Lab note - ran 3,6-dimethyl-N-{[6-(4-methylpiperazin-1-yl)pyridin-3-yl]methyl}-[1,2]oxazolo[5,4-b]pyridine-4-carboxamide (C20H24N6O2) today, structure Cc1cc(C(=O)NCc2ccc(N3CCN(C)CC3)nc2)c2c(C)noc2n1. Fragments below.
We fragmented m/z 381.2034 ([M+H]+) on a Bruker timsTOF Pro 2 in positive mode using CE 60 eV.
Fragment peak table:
133.0765 100
106.0656 92
134.0837 52
106.0290 26
148.0875 26
176.0823 24
132.0686 19
175.0503 16
Ion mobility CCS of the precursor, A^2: 179.5
